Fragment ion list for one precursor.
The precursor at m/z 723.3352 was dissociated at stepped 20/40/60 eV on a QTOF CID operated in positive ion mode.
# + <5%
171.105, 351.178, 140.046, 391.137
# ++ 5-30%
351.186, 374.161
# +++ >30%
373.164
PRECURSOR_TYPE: [2M+Na]+. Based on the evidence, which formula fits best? C20H22N4O2. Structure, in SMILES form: c1cc(-c2noc(C(CC(C)C)NC(=O)c3ccccc3C)n2)ccn1. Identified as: 2-methyl-N-{3-methyl-1-[3-(pyridin-4-yl)-1,2,4-oxadiazol-5-yl]butyl}benzamide.
